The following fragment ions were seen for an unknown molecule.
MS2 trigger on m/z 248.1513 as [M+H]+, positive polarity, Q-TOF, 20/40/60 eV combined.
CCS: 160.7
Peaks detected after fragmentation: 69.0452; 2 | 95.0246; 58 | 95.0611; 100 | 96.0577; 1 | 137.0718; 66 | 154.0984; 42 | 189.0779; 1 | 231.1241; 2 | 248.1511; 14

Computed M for [M+H]+: 248.1513 - 1.0073 = 247.1440
Against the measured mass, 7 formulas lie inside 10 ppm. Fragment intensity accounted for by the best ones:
C9H18FN5O2 -1.7 ppm, 78%
C12H17N5O +2.9 ppm, 100%
C10H22N3O2P -3.8 ppm, 55%
C7H17F4N5 +8.2 ppm, 17%
C11H21NO5 +8.3 ppm, 17%
Selected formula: C12H17N5O (error +2.9 ppm, RDBE 7).
Sub-formulas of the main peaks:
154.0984 C7H12N3O+, loss of C5H6N2
137.0718 C7H9N2O+, loss of C5H9N3
95.0611 C5H7N2+, loss of C7H11N3O
95.0246 C4H3N2O+, loss of C8H15N3
So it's CC(NC(=O)c1ccn(C(C)C)n1)c1ncc[nH]1, which fits C12H17N5O.
Some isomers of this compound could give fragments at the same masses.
